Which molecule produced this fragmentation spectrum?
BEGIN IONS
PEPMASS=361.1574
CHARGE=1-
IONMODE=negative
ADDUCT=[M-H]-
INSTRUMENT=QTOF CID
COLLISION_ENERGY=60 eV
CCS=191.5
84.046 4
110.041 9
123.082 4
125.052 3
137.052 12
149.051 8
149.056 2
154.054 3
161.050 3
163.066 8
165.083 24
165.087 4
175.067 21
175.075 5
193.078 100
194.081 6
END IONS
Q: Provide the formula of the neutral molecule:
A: C19H23FN2O4
Q: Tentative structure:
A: O=C(CC1(C(=O)O)CCCCC1)Nc1cc(N2CCCC2=O)ccc1F
